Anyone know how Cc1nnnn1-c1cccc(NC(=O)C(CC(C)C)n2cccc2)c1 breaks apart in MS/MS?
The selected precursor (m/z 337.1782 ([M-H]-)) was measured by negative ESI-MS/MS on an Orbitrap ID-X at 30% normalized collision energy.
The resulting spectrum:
41.998:4, 66.034:48, 104.037:4, 105.045:11, 145.064:35, 146.072:76, 158.035:21, 172.051:59, 242.129:14, 268.145:8, 309.171:100, 337.177:67
